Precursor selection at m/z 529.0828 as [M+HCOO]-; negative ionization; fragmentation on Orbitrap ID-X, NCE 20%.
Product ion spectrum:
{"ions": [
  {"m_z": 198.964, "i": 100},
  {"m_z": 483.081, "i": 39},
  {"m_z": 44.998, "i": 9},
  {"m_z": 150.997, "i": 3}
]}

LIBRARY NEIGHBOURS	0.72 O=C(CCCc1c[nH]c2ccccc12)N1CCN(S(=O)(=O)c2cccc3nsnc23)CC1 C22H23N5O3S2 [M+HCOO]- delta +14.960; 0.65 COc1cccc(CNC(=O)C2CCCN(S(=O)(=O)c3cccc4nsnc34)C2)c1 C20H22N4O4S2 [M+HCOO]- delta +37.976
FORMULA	C20H19F3N4O3S2
GROUPS	amide, sulfonamide, benzene ring, piperidine, trifluoromethyl
NAME	1-(2,1,3-benzothiadiazol-4-ylsulfonyl)-N-[3-(trifluoromethyl)benzyl]-4-piperidinecarboxamide
SMILES	O=C(NCc1cccc(C(F)(F)F)c1)C1CCN(S(=O)(=O)c2cccc3nsnc23)CC1
